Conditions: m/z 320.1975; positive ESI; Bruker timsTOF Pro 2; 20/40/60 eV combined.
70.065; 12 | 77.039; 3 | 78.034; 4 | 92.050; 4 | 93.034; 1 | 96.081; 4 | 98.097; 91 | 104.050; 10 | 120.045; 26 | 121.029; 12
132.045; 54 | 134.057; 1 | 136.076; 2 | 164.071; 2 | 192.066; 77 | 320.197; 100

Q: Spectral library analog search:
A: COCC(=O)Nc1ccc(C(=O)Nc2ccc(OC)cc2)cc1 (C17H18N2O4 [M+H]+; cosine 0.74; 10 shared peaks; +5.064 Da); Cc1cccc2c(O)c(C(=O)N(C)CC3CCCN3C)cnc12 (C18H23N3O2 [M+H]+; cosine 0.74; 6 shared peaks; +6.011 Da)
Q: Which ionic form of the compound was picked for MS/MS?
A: [M+H]+
Q: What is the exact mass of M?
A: 319.1896
Q: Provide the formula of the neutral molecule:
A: C17H25N3O3
Q: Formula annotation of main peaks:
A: 192.066 C10H10NO3+, 132.045 C8H6NO+, 120.045 C7H6NO+, 98.097 C6H12N+, 70.065 C4H8N+
Q: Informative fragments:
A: 77.039 = phenyl
Q: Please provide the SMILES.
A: COCC(=O)Nc1ccc(C(=O)N(C)C2CCCN(C)C2)cc1
Q: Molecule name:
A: 4-(2-methoxyacetamido)-N-methyl-N-(1-methylpiperidin-3-yl)benzamide
